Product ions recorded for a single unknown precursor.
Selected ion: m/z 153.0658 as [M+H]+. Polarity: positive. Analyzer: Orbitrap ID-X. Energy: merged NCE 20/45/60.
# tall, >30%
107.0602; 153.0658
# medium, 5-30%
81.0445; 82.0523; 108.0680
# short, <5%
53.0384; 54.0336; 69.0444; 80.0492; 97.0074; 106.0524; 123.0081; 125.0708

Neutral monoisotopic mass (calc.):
152.0586
Deduce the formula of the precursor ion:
C7H9N2O2+
Which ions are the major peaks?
108.0680 C6H8N2+, 107.0602 C6H7N2+, 82.0523 C4H6N2+, 81.0445 C4H5N2+, 80.0492 C5H6N+
Calculated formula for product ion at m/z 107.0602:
C6H7N2+
List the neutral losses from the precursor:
CH2O2 (formic acid (or H2O + CO)) to 107.0602
What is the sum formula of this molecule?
C7H8N2O2
Number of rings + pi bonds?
5
List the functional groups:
carboxylic acid, imidazole
What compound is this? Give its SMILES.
O=C(O)C1CCc2nccn21
